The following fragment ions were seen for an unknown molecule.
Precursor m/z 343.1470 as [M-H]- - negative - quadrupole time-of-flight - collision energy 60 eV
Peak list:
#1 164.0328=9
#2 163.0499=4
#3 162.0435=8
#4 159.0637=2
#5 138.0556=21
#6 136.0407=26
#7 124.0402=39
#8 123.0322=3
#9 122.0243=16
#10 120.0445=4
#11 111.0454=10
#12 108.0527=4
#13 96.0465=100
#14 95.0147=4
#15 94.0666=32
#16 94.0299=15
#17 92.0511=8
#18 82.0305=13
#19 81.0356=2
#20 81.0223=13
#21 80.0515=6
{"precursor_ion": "C19H20FN2O3-", "formula": "C19H21FN2O3", "smiles": "Cc1cc(O)cc(=O)n1CC(=O)NCC1(Cc2ccc(F)cc2)CC1"}
